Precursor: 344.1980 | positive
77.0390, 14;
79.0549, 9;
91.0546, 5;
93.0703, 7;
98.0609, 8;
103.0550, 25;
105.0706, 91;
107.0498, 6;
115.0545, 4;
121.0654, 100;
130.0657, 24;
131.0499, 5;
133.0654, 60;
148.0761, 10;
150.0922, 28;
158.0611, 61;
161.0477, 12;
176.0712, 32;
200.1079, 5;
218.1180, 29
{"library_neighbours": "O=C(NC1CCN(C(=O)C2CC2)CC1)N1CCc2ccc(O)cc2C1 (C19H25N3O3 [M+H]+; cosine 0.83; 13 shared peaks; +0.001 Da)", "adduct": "[M+H]+", "formula": "C19H25N3O3", "precursor_ion": "C19H26N3O3+", "fragments": "158.0611 C10H8NO+; 121.0654 C8H9O+; 105.0706 C8H9+", "rdbe": "9", "smiles": "CC(C)(C)c1noc(CCCC(=O)N2CCc3ccc(O)cc3C2)n1", "instrument": "Bruker timsTOF Pro 2", "collision_energy": "60 eV", "ccs": "188.5"}
